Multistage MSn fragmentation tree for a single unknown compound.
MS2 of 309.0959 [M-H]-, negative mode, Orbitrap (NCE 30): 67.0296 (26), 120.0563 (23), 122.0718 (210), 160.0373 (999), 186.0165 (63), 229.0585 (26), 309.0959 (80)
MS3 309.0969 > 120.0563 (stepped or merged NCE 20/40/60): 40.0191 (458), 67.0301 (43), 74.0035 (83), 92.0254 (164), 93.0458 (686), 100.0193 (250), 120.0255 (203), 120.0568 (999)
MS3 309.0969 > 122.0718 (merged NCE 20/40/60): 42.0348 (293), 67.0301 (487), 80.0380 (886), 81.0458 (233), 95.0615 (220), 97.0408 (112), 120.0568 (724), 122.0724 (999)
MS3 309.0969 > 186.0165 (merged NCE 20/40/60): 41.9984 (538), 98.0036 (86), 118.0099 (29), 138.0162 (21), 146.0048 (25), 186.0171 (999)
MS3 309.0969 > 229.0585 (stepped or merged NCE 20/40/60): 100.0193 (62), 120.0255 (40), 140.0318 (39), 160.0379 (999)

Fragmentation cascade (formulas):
C14H12F3N4O- -(C8H6F3NO)-> C6H6N3-
C14H12F3N4O- -(C8H4F3NO)-> C6H8N3-
Formula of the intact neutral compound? C14H13F3N4O. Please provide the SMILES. O=C(Nc1ccccc1C(F)(F)F)N1CCn2cncc2C1.
